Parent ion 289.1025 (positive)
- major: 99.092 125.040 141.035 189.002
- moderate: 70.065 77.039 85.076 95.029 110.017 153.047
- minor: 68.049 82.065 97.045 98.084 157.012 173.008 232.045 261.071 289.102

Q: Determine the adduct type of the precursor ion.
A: [M+H]+
Q: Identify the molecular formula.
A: C12H17FN2O3S
Q: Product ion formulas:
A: 189.002 C7H6FO3S+; 125.040 C7H6FO+; 110.017 C6H3FO+; 99.092 C5H11N2+; 95.029 C6H4F+; 85.076 C4H9N2+; 77.039 C6H5+; 70.065 C4H8N+
Q: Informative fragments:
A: 77.039 = phenyl
Q: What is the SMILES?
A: COc1ccc(S(=O)(=O)N2CCCNCC2)cc1F
Q: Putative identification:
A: 1-(3-fluoro-4-methoxybenzenesulfonyl)-1,4-diazepane
Q: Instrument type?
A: Bruker timsTOF Pro 2
Q: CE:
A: 40 eV
Q: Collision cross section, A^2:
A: 164.6
